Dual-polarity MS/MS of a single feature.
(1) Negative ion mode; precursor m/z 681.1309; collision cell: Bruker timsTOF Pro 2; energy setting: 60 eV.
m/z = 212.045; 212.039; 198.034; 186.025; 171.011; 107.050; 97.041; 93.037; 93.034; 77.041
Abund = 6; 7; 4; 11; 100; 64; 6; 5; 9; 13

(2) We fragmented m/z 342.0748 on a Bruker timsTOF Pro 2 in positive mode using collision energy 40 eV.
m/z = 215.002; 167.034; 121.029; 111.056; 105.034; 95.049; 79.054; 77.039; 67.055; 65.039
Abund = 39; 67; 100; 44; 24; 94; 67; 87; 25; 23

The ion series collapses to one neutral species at 341.0691 from 681.1309 as [2M-H]-; 341.0675 from 342.0748 as [M+H]+.
What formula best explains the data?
C13H15N3O6S
Determine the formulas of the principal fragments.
from the [2M-H]- precursor, 212.039 C9H10NO3S-, 171.011 C7H7O3S-, 107.050 C7H7O-, 93.034 C6H5O-, 77.041 C6H5-
SMILES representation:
c1(C(=O)O)ccc(S(=O)(=O)NCCc2nc(C)no2)c(OC)c1
